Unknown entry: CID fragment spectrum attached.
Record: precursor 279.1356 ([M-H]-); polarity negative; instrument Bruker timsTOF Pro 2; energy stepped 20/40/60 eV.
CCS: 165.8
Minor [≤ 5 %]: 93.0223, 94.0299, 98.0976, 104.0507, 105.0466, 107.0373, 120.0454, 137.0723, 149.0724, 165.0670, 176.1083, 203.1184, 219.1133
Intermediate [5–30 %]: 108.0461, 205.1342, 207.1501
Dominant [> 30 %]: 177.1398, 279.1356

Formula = C14H20N2O4
Smiles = COc1ccnc(C(=O)N(C)C(CC(C)C)C(=O)O)c1
